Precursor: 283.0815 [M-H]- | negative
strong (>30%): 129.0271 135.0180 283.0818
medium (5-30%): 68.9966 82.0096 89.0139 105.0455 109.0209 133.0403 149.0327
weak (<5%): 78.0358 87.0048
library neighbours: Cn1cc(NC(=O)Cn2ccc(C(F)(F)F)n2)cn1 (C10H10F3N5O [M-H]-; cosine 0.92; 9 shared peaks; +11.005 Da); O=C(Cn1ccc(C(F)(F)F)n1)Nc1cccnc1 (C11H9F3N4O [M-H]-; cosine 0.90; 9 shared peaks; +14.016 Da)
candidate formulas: C12H11F3N4O (+1.0 ppm), C11H18F2O4S (-2.1 ppm), C9H20N2O4S2 (+8.2 ppm); 33 CHNOPSFCl formulas within 10 ppm
formula: C12H11F3N4O
precursor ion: C12H10F3N4O-
name: N-[(pyridin-3-yl)methyl]-2-[3-(trifluoromethyl)-1H-pyrazol-1-yl]acetamide
smiles: O=C(Cn1ccc(C(F)(F)F)n1)NCc1cccnc1
instrument: Bruker timsTOF Pro 2
collision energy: stepped 20/40/60 eV
ccs: 161.6
